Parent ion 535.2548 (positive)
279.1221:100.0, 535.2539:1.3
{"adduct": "[2M+Na]+", "formula": "C14H16N4O", "rdbe": "9", "instrument": "Bruker timsTOF Pro 2", "collision_energy": "20/40/60 eV combined", "ccs": "245.5"}
